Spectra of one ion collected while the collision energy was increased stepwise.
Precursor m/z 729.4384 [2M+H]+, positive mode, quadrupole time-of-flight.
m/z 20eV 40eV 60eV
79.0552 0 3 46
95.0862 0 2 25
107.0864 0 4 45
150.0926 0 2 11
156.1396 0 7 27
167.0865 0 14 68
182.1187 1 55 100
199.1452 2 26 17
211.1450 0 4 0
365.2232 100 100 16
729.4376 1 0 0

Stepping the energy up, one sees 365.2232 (C23H29N2O2+) lose its lead to 182.1187 (C10H16NO2+).
- Give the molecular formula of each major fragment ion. 365.2232 C23H29N2O2+; 199.1452 C10H19N2O2+; 182.1187 C10H16NO2+; 167.0865 C13H11+; 156.1396 C9H18NO+; 150.0926 C9H12NO+; 107.0864 C8H11+; 95.0862 C7H11+
- What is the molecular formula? C23H28N2O2
- Propose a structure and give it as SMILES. COCC1(C2CCC2)CN(C(=O)NC2CC2c2ccc3ccccc3c2)C1
- Chemical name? 3-cyclobutyl-3-(methoxymethyl)-N-[(1R,2S)-2-(naphthalen-2-yl)cyclopropyl]azetidine-1-carboxamide
